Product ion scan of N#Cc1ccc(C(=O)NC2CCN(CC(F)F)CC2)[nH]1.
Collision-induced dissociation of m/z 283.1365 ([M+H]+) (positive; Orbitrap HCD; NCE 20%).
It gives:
# high [> 30 %]
283.137; 165.120; 148.093
# mid [5–30 %]
202.098
# low [≤ 5 %]
94.046
